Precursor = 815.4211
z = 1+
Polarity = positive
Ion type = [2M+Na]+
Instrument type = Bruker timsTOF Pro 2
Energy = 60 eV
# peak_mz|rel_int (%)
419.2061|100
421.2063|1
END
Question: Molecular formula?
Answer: C22H28N4O3
Question: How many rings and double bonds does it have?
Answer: 11
